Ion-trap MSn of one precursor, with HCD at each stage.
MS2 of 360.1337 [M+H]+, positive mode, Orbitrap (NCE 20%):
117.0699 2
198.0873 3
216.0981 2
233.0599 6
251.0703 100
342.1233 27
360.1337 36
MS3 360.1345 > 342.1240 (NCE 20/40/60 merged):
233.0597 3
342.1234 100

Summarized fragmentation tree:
C21H18N3O3+ -(H2O)-> C21H16N3O2+
1. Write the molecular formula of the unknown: C21H17N3O3
2. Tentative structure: c1ccccc1C1Cc2cc(C(=O)NCc3ncccn3)ccc2C(=O)O1
